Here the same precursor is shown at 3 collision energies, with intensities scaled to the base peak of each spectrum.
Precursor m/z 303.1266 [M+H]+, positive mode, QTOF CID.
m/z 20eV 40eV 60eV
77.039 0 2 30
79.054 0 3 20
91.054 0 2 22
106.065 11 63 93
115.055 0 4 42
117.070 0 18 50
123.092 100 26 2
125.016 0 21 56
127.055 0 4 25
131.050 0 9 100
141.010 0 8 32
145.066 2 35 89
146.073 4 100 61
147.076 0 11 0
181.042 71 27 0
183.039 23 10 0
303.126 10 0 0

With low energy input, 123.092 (C7H11N2+) is the prominent product ion; with high energy input, 131.050 (C9H7O+) is.
Question: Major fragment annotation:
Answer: 181.042 C10H10ClO+; 145.066 C10H9O+; 141.010 C7H6ClO+; 131.050 C9H7O+; 127.055 C10H7+; 125.016 C7H6Cl+; 123.092 C7H11N2+; 117.070 C9H9+
Question: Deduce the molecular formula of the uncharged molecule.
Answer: C17H19ClN2O
Question: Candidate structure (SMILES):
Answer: Cc1cccnc1CNC1CCCOc2c(Cl)cccc21
